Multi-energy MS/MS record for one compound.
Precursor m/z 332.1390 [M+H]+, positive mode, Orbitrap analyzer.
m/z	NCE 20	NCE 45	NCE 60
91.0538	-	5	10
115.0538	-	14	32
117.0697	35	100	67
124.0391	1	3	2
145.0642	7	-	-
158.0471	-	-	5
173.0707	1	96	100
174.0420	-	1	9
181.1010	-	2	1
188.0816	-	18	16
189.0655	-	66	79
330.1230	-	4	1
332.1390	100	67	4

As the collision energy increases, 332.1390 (C20H18N3O2+) gives way to 173.0707 (C10H9N2O+) as the dominant ion.
formula: C20H17N3O2
smiles: CCc1nc2cc(-c3noc(C4(c5ccccc5)CC4)n3)ccc2o1
name: 2-ethyl-5-[5-(1-phenylcyclopropyl)-1,2,4-oxadiazol-3-yl]-1,3-benzoxazole
